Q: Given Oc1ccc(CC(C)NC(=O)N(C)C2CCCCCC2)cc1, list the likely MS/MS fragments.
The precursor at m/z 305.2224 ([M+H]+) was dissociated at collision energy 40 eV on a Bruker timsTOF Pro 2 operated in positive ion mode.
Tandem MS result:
ms2 = {77.0395: (29, "C6H5+"), 97.1017: (103, "C7H13+"), 107.0496: (1000, "C7H7O+"), 128.1437: (22, "C8H18N+"), 135.0811: (326, "C9H11O+")}
CCS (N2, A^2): 173.6
